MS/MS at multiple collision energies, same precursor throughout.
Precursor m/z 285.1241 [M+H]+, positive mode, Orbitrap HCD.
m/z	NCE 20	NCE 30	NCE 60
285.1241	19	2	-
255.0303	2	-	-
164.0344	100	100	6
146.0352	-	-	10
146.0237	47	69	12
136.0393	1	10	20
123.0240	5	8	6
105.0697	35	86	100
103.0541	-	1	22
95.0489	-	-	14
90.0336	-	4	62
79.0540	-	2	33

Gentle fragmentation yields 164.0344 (C8H6NO3+) as the main ion, while stronger fragmentation makes 105.0697 (C8H9+) the main ion.
FRAGMENTS	164.0344 C8H6NO3+; 146.0237 C8H4NO2+; 136.0393 C7H6NO2+; 105.0697 C8H9+; 103.0541 C8H7+; 90.0336 C6H4N+; 79.0540 C6H7+
FORMULA	C16H16N2O3
CLASS	Benzene and substituted derivatives / Benzoic acids and derivatives
SMILES	O=C(NCCc1ccccc1)c1cccc(C(=O)NO)c1
